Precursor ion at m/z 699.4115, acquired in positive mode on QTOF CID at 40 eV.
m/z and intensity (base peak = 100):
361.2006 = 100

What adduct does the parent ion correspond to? [2M+Na]+. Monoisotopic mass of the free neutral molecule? 338.2107. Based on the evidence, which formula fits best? C20H26N4O.
